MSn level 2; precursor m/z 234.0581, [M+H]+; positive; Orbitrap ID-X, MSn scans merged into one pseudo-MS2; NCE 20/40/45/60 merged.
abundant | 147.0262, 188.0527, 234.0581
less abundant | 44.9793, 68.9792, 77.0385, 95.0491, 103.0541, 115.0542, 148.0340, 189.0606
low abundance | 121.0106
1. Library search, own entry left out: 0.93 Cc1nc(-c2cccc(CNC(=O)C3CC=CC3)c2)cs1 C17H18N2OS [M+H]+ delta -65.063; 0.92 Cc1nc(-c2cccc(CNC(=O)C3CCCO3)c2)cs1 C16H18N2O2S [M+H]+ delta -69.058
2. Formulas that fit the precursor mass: C12H11NO2S (-1.0 ppm), C10H5F2N5 (-2.1 ppm), C9H9F2NO4 (+3.7 ppm), C7H11F4NOS (+4.6 ppm), C7H14F3NS2 (-4.9 ppm); 8 CHNOPSFCl formulas within 5 ppm
3. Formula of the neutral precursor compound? C12H11NO2S
4. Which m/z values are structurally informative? 77.0385 = phenyl
5. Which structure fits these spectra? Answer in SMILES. Cc1nc(-c2ccc(CC(=O)O)cc2)cs1
